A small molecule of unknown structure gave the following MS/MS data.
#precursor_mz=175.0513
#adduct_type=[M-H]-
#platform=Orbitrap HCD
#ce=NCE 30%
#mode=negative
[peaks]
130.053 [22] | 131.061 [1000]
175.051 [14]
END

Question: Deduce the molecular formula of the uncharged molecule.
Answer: C9H8N2O2
Question: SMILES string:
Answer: n1cc2cc(C)cc(C(=O)O)c2[nH]1
